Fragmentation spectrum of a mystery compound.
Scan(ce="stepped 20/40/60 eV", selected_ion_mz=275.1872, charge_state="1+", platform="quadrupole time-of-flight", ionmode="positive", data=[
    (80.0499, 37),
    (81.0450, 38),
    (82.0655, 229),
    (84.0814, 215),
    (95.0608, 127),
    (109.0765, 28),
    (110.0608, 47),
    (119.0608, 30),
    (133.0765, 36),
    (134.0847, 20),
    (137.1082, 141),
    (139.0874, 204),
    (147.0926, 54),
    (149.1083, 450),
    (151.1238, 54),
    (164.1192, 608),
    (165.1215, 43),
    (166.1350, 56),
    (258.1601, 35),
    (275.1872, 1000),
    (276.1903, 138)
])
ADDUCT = [M+H]+
FORMULA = C15H22N4O
SMILES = CC1(C)Cc2[nH]ncc2CN(C(=O)C23CC2CCN3)C1
